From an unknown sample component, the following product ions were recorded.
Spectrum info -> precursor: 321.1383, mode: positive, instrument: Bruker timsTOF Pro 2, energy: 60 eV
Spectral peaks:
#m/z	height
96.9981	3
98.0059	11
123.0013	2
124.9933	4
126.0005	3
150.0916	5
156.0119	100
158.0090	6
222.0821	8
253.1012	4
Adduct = [M+H]+
Neutral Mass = 320.1307
Formula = C15H20N4O2S
Groups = amide; methoxy; piperidine; pyrazole; thiazole
Smiles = COCc1nc(C(=O)N2CCCCC2Cn2cccn2)cs1
